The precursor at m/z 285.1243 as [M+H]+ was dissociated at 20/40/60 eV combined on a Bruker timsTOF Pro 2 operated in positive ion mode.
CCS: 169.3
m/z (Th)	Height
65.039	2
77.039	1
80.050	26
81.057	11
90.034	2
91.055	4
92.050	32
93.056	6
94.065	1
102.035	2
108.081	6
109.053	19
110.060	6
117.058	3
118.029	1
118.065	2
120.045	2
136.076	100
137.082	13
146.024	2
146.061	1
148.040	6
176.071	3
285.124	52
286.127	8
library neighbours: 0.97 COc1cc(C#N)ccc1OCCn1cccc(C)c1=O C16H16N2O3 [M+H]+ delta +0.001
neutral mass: 284.1161
candidate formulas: C14H21O4P (-2.5 ppm), C16H16N2O3 (+3.3 ppm), C13H20ClF3O (+5.4 ppm), C8H20N4O5S (+5.6 ppm); 31 CHNOPSFCl formulas within 10 ppm
formula: C16H16N2O3
fragments: 148.040 C8H6NO2+; 136.076 C8H10NO+; 109.053 C6H7NO+; 92.050 C6H6N+; 80.050 C5H6N+
smiles: COc1cc(C#N)ccc1OCCn1ccc(C)cc1=O
name: 3-methoxy-4-[2-(4-methyl-2-oxo-1,2-dihydropyridin-1-yl)ethoxy]benzonitrile
